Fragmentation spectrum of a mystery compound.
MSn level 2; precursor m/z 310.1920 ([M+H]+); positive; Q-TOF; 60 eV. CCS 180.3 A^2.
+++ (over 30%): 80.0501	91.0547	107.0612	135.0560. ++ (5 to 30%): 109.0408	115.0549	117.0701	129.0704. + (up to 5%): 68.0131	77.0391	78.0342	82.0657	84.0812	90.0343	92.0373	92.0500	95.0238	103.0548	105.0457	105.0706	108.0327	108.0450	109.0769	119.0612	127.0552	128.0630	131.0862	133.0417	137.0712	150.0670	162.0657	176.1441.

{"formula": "C19H23N3O", "rdbe": "10", "smiles": "O=C(c1c[nH]nc1C1CC1)N1CCC(Cc2ccccc2)CC1"}
